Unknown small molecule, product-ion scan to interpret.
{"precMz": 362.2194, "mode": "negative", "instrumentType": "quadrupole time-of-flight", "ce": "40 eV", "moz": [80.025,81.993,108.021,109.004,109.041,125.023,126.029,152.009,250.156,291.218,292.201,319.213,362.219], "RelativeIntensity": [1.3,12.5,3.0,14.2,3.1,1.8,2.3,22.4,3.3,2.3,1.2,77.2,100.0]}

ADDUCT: [M-H]-
NEUTRAL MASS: 363.2270
PRECURSOR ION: C18H28N5O3-
NEUTRAL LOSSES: CHNO (isocyanic acid) to 319.213
FORMULA: C18H29N5O3
RDBE: 7
SMILES: CC(C)C1CCC(N2CCN(C(=O)c3[nH]c(=O)[nH]c(=O)c3N)CC2)CC1
NAME: 5-amino-6-{4-[4-(propan-2-yl)cyclohexyl]piperazine-1-carbonyl}-1,2,3,4-tetrahydropyrimidine-2,4-dione
